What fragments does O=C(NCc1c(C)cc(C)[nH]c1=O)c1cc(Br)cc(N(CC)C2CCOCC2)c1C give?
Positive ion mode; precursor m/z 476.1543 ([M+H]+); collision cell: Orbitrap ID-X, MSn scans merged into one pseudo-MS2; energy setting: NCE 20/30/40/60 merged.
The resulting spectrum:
41.0385 29 C3H5+
42.0338 38 C2H4N+
65.0384 82 C5H5+
66.0463 37 C5H6+
67.0415 31 C4H5N+
67.0540 46 C5H7+
79.0541 36 C6H7+
80.0493 54 C5H6N+
81.0697 28 C6H9+
91.0541 42
92.0493 47 C6H6N+
93.0571 306 C6H7N+
106.0649 25 C7H8N+
107.0728 47 C7H9N+
108.0806 270 C7H10N+
110.0599 25 C6H8NO+
124.0754 58 C7H10NO+
136.0754 999 C8H10NO+
269.0282 29 C11H14BrN2O+
476.1532 82 C23H31BrN3O3+
